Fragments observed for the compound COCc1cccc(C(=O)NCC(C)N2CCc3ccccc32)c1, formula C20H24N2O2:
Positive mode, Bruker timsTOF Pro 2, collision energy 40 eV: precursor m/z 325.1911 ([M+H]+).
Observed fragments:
LARGE (over 30%):
149.061
MEDIUM (5 to 30%):
206.118 / 121.065 / 89.039 / 119.050
SMALL (up to 5%):
137.060 / 91.055
CCS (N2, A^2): 184.7
